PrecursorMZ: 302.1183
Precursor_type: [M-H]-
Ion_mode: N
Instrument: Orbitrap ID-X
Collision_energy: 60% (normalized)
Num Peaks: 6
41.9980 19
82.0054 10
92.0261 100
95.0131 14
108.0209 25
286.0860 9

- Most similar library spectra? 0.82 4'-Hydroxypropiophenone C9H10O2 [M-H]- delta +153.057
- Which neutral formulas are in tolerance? C20H17NO2 (-1.2 ppm), C12H19ClFN5O (-2.1 ppm), C15H17F4NO (+3.1 ppm), C13H17N7S (-3.4 ppm), C17H18FNO3 (-4.9 ppm); 20 CHNOPSFCl formulas within 5 ppm
- Molecular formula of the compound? C20H17NO2
- Annotate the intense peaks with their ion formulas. 286.0860 C19H12NO2-, 92.0261 C6H4O-, 41.9980 CNO-
- What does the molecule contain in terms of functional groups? amide; methoxy; benzene ring
- Molecular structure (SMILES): COc1cccc(C(=O)Nc2cccc(-c3ccccc3)c2)c1
- Exam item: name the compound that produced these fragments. N-[1,1'-biphenyl]-3-yl-3-methoxybenzamide
